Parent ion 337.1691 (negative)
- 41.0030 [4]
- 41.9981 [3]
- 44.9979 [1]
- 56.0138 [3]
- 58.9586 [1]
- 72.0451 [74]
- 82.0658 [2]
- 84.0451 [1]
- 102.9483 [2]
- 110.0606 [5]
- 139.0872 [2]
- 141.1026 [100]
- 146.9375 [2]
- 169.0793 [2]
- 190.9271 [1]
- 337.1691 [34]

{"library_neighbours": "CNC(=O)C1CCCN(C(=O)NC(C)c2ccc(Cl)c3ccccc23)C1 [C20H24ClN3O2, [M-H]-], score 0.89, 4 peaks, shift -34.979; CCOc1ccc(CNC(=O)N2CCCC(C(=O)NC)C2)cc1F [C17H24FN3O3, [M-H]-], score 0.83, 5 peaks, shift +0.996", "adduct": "[M-H]-", "neutral_mass": "338.1776", "formula": "C16H26N4O2S", "smiles": "CNC(=O)C1CCCN(C(=O)Nc2sc(C)nc2CC(C)C)C1", "instrument": "Orbitrap ID-X, MSn scans merged into one pseudo-MS2", "collision_energy": "NCE 20/30/40/60 merged"}
